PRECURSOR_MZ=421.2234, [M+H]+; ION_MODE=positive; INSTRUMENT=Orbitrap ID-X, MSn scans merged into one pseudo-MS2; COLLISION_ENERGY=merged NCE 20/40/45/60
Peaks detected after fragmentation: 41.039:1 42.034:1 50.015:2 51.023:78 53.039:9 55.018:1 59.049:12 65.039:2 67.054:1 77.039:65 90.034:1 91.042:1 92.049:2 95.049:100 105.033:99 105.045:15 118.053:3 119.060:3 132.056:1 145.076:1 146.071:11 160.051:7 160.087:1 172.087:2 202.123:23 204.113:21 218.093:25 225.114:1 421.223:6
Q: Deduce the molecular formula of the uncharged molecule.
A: C24H28N4O3
Q: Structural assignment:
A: c1cccc2c1nc(NC(=O)C1(C)CCCN(C(=O)c3ccccc3)C1)n2CCOC
